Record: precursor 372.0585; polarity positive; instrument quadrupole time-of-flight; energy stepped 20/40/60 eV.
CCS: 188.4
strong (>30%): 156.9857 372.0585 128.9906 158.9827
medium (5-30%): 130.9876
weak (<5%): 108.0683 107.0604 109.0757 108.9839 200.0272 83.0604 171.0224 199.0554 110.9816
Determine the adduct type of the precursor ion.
[M+H]+
Which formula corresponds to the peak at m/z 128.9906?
C6H3ClF+
Formula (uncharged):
C15H15ClFN3O3S
Structure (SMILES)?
c1c(C(=O)N2CCS(=O)(=O)CC2c2cnn(C)c2)ccc(Cl)c1F
